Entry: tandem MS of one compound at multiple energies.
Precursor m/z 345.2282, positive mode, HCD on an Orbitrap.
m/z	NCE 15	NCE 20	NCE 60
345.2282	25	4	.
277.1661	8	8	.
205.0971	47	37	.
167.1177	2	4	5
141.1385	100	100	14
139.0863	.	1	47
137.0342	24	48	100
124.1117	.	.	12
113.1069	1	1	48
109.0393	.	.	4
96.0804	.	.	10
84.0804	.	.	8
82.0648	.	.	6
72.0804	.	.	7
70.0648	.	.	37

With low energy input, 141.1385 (C8H17N2+) is the prominent product ion; with high energy input, 137.0342 (C6H5N2O2+) is.
- What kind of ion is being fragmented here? [M+H]+
- Annotate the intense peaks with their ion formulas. 205.0971 C11H13N2O2+, 141.1385 C8H17N2+, 139.0863 C7H11N2O+, 137.0342 C6H5N2O2+, 124.1117 C8H14N+, 113.1069 C6H13N2+, 96.0804 C6H10N+, 70.0648 C4H8N+
- Assigned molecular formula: C19H28N4O2
- Best-matching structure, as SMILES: O=C(Nc1ccc(OC2CCCC2)nc1)N1CCC(N2CCCC2)C1
- Compound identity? N-[6-(cyclopentyloxy)pyridin-3-yl]-[1,3'-bipyrrolidine]-1'-carboxamide
